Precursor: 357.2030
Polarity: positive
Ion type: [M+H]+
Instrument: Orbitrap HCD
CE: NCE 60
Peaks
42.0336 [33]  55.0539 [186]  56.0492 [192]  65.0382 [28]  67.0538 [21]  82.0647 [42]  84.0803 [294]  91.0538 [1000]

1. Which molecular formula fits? C18H24N6O2
2. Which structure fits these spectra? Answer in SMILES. NC(=O)CCN(Cc1ccccc1)C(=O)c1cn(C2CCNCC2)nn1
